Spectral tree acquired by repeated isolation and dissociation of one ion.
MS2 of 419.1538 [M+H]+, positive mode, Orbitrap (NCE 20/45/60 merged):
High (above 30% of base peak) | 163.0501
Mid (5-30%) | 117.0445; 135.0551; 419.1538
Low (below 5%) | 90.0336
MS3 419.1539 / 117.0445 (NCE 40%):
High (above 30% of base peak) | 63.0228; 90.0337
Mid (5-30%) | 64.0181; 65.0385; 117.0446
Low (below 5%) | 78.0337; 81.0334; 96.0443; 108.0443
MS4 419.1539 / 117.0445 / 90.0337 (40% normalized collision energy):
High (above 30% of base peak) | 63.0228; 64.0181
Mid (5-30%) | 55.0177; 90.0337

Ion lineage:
C23H23N4O2S+, minus C16H18N2O2S gives C7H5N2+, minus CHN gives C6H4N+
Q: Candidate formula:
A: C23H22N4O2S
Q: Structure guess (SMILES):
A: COc1ccccc1-c1csc(C2CCN(C(=O)c3cn4ccccc4n3)CC2)n1
